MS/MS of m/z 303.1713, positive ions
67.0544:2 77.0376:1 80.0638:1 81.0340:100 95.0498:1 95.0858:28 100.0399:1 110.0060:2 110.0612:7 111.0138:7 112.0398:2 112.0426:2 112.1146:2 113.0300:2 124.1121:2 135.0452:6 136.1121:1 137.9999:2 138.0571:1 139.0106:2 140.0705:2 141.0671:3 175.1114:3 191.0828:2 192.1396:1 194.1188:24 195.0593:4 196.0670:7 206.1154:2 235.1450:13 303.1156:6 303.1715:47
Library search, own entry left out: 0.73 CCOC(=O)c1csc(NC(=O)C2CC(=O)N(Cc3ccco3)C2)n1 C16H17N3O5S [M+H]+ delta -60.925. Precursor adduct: [M+H]+. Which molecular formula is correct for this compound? C17H22N2O3. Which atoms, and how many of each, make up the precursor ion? C17H23N2O3+. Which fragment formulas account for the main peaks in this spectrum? 194.1188 C11H16NO2+, 95.0858 C7H11+, 81.0340 C5H5O+. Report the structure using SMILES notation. O=C(NC(C1CC1)C1CC1)C1CC(=O)N(Cc2ccco2)C1. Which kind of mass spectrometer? Bruker timsTOF Pro 2. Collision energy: stepped 20/40/60 eV. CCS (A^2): 166.5.
